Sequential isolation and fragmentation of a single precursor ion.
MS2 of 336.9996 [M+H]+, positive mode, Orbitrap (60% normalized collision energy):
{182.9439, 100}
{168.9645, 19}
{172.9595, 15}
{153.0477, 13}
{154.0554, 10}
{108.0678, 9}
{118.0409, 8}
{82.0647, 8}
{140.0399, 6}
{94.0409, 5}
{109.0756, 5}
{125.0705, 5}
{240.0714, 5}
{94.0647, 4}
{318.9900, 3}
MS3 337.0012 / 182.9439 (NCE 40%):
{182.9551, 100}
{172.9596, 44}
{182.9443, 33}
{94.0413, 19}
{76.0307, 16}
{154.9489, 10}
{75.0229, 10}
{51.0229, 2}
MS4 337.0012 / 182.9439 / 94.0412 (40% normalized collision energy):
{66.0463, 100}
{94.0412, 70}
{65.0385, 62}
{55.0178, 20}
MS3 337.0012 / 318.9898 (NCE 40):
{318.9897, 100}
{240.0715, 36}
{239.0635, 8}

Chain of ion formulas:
C14H14BrN2OS+, minus C7H10N2S gives C7H4BrO+
C14H14BrN2OS+, minus H2O gives C14H12BrN2S+
formula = C14H13BrN2OS
smiles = c1(C(=O)CSc2nc(C)cc(C)n2)ccc(Br)cc1
